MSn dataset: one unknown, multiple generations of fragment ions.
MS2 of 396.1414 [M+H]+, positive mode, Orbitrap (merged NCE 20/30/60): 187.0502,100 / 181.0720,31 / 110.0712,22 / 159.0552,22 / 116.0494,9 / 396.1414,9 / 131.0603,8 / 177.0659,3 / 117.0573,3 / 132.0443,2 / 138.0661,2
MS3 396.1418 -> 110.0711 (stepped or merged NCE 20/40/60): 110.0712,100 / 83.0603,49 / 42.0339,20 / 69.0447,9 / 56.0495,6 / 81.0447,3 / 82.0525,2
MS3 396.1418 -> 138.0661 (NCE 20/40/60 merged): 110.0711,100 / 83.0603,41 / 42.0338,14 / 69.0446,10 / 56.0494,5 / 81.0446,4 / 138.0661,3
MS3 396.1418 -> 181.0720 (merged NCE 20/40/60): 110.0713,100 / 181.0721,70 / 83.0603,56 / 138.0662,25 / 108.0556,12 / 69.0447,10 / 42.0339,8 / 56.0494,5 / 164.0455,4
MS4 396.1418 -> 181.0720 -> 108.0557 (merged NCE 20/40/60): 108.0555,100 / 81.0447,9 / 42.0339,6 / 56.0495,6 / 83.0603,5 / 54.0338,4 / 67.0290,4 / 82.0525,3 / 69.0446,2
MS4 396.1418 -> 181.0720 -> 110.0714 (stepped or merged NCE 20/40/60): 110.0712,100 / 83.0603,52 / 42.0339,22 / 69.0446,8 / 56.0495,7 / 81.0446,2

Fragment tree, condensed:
C18H18N7O4+ -(C13H10N4O4)-> C5H8N3+
C18H18N7O4+ -(C12H10N4O3)-> C6H8N3O+
C18H18N7O4+ -(C11H9N3O2)-> C7H9N4O2+ -(C2H3NO2)-> C5H6N3+
C18H18N7O4+ -(C11H9N3O2)-> C7H9N4O2+ -(C2HNO2)-> C5H8N3+
formula: C18H17N7O4
smiles: Cn1ccnc1C1(CNC(=O)c2ccc(-n3cc[nH]c3=O)cc2)NC(=O)NC1=O
